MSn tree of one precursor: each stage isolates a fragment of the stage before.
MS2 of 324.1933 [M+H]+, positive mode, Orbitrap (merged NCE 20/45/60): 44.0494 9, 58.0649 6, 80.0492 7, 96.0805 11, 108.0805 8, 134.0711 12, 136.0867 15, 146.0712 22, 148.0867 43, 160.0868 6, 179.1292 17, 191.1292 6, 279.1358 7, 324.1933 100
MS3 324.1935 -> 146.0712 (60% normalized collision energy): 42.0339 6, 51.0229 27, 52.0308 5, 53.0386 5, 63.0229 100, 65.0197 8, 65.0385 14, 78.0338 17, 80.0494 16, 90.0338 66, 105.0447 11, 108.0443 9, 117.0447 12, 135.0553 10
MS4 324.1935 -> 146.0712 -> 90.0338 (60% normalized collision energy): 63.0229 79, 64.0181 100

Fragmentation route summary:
C17H22N7+ -(C9H14N4)-> C8H8N3+ -(C2H4N2)-> C6H4N+
{"formula": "C17H21N7", "smiles": "Cc1nc(C2CN(C)CC23CN(c2ccc(C#N)c(C)n2)C3)n[nH]1"}
